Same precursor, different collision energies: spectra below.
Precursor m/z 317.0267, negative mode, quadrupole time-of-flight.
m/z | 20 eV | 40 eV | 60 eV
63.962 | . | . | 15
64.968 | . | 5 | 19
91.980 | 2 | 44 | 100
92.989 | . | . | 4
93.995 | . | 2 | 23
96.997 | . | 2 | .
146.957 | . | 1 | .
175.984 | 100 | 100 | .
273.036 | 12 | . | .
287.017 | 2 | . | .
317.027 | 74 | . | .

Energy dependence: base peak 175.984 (C5H6NO2S2-) at low CE -> 91.980 (CH2NO2S-) at high CE.
Which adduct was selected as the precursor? [M-H]-
Molecular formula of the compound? C11H14N2O5S2
Structure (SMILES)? CNS(=O)(=O)c1csc(C(=O)N2CCC(C(=O)O)C2)c1
